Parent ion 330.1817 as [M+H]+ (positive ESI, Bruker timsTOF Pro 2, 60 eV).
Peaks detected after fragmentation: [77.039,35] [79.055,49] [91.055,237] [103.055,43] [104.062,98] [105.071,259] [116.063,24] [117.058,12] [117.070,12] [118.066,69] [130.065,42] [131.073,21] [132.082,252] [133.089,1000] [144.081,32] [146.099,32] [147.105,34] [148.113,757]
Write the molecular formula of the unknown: C18H23N3O3
SMILES: CN(C)C(Cc1ccccc1)C(=O)N1CC(c2cc(CO)on2)C1
